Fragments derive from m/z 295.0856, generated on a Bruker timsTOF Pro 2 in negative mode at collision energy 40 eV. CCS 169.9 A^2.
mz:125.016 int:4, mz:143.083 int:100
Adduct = [M-H]-
Neutral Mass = 296.0928
Formula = C14H17ClN2O3
Fragments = 143.083 C6H11N2O2-; 125.016 C7H6Cl-
Groups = carboxylic acid, amide, tertiary amine, benzene ring, piperazine, aryl chloride
Smiles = O=C(O)CN1CCN(C(=O)Cc2ccccc2Cl)CC1
